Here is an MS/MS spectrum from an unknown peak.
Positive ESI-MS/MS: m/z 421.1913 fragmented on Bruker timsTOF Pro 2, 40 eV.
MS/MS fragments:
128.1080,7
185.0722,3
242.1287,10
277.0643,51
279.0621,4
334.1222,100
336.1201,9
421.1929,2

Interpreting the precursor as [M+H]+ gives M = 421.1913 - 1.0073, i.e. 420.1840 Da.
Formula: C20H28N4O4S, +2.1 ppm, RDBE 9 (one of 145 candidates at 10 ppm).
Product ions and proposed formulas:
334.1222 C16H20N3O3S+, loss of morpholine (C4H9NO)
277.0643 C13H13N2O3S+, loss of C7H16N2O
242.1287 C14H16N3O+, loss of C6H13NO3S
128.1080 C7H14NO+, loss of C13H15N3O3S
Pretty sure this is Cc1nc2cc(C(=O)NC(C)CN3CCOCC3)ccc2n1C1CCS(=O)(=O)C1 - formula checks out as C20H28N4O4S.
